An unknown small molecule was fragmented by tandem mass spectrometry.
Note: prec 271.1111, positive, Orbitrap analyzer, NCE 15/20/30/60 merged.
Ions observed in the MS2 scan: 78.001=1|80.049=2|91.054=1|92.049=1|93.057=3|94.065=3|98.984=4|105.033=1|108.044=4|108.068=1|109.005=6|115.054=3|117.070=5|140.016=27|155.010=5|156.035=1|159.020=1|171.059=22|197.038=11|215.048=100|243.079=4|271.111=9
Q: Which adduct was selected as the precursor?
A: [M+H]+
Q: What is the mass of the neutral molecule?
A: 270.1038
Q: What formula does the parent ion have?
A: C12H19N2O3S+
Q: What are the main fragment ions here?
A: 243.079 C10H15N2O3S+, 215.048 C8H11N2O3S+, 197.038 C8H9N2O2S+, 171.059 C7H11N2OS+, 140.016 C6H6NOS+, 108.044 C6H6NO+, 93.057 C6H7N+
Q: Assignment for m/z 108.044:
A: C6H6NO+
Q: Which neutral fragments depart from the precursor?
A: C2H4 (ethylene) to 243.079, C4H8 (butene) to 215.048, C5H8O2 (a Boc group, as isobutene + CO2) to 171.059
Q: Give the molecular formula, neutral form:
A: C12H18N2O3S
Q: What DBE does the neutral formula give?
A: 5
Q: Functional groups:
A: carbamate; benzene ring
Q: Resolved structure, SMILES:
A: CC(C)(C)OC(=O)Nc1ccc(S(C)(=N)=O)cc1
